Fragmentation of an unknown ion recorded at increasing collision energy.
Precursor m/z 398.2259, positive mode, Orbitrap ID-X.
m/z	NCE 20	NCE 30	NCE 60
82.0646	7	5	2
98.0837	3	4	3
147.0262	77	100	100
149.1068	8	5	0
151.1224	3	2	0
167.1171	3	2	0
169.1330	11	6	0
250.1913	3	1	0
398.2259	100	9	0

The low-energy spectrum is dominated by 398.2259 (C23H32N3OS+), the high-energy spectrum by 147.0262 (C9H7S+).
Precursor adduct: [M+H]+. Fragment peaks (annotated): 169.1330 C9H17N2O+; 147.0262 C9H7S+. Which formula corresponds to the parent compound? C23H31N3OS. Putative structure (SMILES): CN1CCN(CC#CCOC2CCN(Cc3csc4ccccc34)CC2)CC1.
